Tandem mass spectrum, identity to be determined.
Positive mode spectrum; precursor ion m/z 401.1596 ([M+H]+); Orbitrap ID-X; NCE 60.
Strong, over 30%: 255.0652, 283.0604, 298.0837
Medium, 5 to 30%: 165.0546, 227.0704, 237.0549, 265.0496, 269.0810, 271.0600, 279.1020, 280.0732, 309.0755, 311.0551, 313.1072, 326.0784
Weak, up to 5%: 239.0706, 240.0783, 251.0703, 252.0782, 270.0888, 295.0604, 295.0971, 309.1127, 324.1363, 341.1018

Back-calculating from [M+H]+, 401.1596 - 1.0073 yields a neutral mass of 400.1523 Da.
Only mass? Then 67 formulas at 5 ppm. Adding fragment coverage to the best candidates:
C22H24O7 +0.3 ppm, 91%
C14H25F5O7 +0.7 ppm, 81%
C10H25ClN10O3S +0.7 ppm, 80%
C20H26F2O4S +0.8 ppm, 79%
C15H24N6O5S -1.4 ppm, 71%
Best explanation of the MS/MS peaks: C22H24O7 (+0.3 ppm, RDBE 11).
Interpretation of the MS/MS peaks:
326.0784 C18H14O6+, loss of C4H11O
313.1072 C18H17O5+, loss of C4H8O2
311.0551 C17H11O6+, loss of C5H14O
298.0837 C17H14O5+, loss of C5H11O2
283.0604 C16H11O5+, loss of C6H14O2
269.0810 C16H13O4+, loss of C6H12O3
255.0652 C15H11O4+, loss of C7H14O3
227.0704 C14H11O3+, loss of C8H14O4
165.0546 C9H9O3+, loss of C13H16O4
Bond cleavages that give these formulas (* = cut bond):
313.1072 *C=C1CC(C)C2(C)C(O)c3cc4c(c(OC)c3C12C(*)=O)OCO4
NP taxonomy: Shikimates and Phenylpropanoids; Lignans
The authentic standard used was Heteroclitin G, C22H24O7, SMILES COC1=C(OC)C(=O)C23C(=C1)CC(C)C2(C)C(O)c1cc2c(c(OC)c13)OCO2.
